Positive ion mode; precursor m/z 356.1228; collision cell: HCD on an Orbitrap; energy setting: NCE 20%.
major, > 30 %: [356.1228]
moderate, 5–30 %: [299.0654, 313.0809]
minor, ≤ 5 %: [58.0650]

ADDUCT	[M+H]+
CANDIDATE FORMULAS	C19H18FN3OS (+0.2 ppm), C13H21Cl2F2N5 (+3.7 ppm), C14H27ClNO3PS (+4.9 ppm); 45 CHNOPSFCl formulas within 5 ppm
FORMULA	C19H18FN3OS
FRAGMENTS	313.0809 C17H14FN2OS+; 299.0654 C16H12FN2OS+
SMILES	CCN1CCc2nc3sc(C(=O)c4ccc(F)cc4)c(N)c3cc2C1
